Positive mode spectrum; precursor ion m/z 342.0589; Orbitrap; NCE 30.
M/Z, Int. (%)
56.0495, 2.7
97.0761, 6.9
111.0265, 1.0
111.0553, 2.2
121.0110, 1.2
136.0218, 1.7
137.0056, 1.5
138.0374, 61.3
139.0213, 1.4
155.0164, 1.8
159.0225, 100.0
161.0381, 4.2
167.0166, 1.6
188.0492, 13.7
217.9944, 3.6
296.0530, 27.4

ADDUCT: [M+H]+
NEUTRAL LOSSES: CH2O2 (formic acid (or H2O + CO)) to 296.0530
FORMULA: C13H15N3O4S2
SMILES: Cc1c(S(=O)(=O)N2CCc3sccc3C2C(=O)O)cnn1C
